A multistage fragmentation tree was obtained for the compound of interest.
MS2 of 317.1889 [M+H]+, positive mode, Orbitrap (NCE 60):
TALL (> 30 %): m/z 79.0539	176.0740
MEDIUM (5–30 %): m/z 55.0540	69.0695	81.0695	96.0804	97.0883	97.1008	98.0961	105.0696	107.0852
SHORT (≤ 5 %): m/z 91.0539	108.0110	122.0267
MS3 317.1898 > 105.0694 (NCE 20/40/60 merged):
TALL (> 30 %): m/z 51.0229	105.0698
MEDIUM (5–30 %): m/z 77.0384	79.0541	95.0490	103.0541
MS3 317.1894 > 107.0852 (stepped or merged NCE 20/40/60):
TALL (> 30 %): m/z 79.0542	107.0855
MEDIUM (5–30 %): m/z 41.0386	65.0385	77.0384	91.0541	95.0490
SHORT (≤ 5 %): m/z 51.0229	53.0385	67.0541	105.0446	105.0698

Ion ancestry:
C15H29N2O3S+ -(C7H20N2O3S)-> C8H9+
C15H29N2O3S+ -(C7H18N2O3S)-> C8H11+
Elemental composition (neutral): C15H28N2O3S. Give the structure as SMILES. CS(=O)(=O)N1CCC(CNC(=O)CCC2CCCC2)CC1.
